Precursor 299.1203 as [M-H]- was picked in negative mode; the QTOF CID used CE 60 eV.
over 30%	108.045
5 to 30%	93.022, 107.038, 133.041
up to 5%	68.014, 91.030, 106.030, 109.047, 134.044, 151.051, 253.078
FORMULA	C17H17FN2O2
SMILES	Cc1cc(=O)c(C(=O)NC2CCCc3cc(F)ccc32)c[nH]1
NAME	N-(6-fluoro-1,2,3,4-tetrahydronaphthalen-1-yl)-6-methyl-4-oxo-1,4-dihydropyridine-3-carboxamide
